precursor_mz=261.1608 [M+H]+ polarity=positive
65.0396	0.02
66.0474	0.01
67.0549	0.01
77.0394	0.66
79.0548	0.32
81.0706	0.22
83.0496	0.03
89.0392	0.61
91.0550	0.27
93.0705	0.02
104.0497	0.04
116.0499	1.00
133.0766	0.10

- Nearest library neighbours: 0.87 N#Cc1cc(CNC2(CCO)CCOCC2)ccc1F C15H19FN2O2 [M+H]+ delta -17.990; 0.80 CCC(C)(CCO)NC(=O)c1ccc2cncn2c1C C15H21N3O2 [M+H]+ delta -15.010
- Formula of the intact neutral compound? C15H20N2O2
- Major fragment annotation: 116.0499 C8H6N+, 91.0550 C7H7+, 89.0392 C7H5+, 79.0548 C6H7+, 77.0394 C6H5+
- How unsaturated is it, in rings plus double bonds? 7
- Structure, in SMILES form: N#Cc1cccc(CNC2(CCO)CCOCC2)c1
- Instrument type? Bruker timsTOF Pro 2
- Which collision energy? 60 eV
